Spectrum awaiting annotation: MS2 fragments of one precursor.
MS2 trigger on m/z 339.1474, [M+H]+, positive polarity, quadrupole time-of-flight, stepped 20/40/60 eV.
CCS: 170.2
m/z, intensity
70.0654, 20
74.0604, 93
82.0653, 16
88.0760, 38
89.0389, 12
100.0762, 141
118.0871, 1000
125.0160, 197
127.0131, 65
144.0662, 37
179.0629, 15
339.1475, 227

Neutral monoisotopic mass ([M+H]+): 339.1474 - 1.0073 = 338.1401 Da
Taking C17H23ClN2O3 from the 52 candidates at 10 ppm (+1.2 ppm error, RDBE 7).
Fragment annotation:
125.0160 C7H6Cl+, loss of C10H18N2O3; chlorobenzyl
118.0871 C5H12NO2+, loss of C12H12ClNO
100.0762 C5H10NO+, loss of C12H14ClNO2; methylene-morpholinium
88.0760 C4H10NO+, loss of C13H14ClNO2
74.0604 C3H8NO+, loss of C14H16ClNO2
Verdict: C(=O)(NCC1(c2ccc(Cl)cc2)CCC1)N1CCOC(CO)C1 (formula C17H23ClN2O3).
